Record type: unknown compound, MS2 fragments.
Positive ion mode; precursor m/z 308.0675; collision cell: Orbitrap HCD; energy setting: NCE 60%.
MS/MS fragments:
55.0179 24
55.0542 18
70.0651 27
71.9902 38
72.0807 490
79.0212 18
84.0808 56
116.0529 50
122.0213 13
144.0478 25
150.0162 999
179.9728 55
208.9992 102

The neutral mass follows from [M+H]+ as 308.0675 - 1.0073 = 307.0602 Da.
formula_candidates=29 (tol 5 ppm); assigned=C11H12F3N3O2S; error=0.0 ppm; rdbe=6
What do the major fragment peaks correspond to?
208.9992 C6H4F3N2OS+, loss of C5H9NO
179.9728 C5HF3NOS+, loss of C6H12N2O
116.0529 C5H10NS+, loss of C6H3F3N2O2
84.0808 C5H10N+, loss of C6H3F3N2O2S
72.0807 C4H10N+, loss of C7H3F3N2O2S
Fragment-to-structure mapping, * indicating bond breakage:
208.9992 *CSc1nc(=O)cc(C(F)(F)F)[nH]1
72.0807 *N1CCCC1
Taken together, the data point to O=C(CSc1nc(=O)cc(C(F)(F)F)[nH]1)N1CCCC1 (C11H12F3N3O2S).
